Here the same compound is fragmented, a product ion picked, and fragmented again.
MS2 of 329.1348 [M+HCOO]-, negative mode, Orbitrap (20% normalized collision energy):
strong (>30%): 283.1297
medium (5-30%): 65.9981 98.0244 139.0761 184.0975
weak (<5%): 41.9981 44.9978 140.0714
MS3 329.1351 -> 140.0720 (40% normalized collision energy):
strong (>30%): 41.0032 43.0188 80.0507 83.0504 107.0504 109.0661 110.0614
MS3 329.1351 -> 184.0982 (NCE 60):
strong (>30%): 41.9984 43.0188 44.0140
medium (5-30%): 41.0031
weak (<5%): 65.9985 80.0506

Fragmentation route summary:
C14H21N2O7- -(C7H11NO5)-> C7H10NO2-
C14H21N2O7- -(C5H7NO4)-> C9H14NO3-
MolecularFormula: C13H20N2O5. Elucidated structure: COc1cc(C(=O)NC(CCO)C2CCOCC2)on1.
